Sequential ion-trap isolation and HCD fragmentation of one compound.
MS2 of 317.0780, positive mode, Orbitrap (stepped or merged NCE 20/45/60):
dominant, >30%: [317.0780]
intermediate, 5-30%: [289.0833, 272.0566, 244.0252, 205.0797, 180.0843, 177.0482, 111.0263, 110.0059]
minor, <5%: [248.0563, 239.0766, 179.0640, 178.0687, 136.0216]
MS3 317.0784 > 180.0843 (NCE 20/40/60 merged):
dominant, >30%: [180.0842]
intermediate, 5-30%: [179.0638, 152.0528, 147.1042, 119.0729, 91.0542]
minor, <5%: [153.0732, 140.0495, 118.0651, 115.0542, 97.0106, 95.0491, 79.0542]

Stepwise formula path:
C16H17N2OS2+ -(C6H3NOS)-> C10H14NS+
{"adduct": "[M+H]+", "formula": "C16H16N2OS2", "smiles": "CC1N=C(c2cccs2)c2c(sc3c2CCCC3)NC1=O"}
